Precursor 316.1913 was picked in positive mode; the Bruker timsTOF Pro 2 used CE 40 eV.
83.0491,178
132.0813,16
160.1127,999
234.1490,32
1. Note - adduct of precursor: [M+H]+
2. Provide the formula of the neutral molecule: C19H25NO3
3. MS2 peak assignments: 234.1490 C14H20NO2+; 160.1127 C11H14N+; 83.0491 C5H7O+
4. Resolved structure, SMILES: CCOC(=O)C1(Cc2ccccc2)CCCN1C(=O)C1CC1C
5. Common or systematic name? ethyl 2-benzyl-1-(2-methylcyclopropanecarbonyl)pyrrolidine-2-carboxylate
